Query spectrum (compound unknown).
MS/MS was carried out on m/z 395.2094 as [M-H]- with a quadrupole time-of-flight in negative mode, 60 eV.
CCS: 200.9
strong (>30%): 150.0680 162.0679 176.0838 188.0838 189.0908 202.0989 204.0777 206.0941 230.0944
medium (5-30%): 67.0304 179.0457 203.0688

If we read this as [M-H]-, the neutral should be 395.2094 + 1.0073 = 396.2167 Da.
The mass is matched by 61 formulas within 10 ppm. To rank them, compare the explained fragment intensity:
C15H28N10OS -0.4 ppm, 100%
C22H28N4O3 +1.4 ppm, 100%
C19H29FN4O4 -1.5 ppm, 100%
Coverage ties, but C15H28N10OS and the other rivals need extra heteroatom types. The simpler C22H28N4O3 is right (+1.4 ppm; RDBE 11).
Product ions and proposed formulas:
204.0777 C10H10N3O2-, loss of C12H17NO
202.0989 C11H12N3O-, loss of C11H15NO2
188.0838 C10H10N3O-, loss of C12H17NO2
176.0838 C9H10N3O-, loss of C13H17NO2
162.0679 C8H8N3O-, loss of C14H19NO2
Identified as Cc1nc(N2CCOCC2)[nH]c(=O)c1CCC(=O)N1Cc2ccccc2CC1C (molecular formula C22H28N4O3).
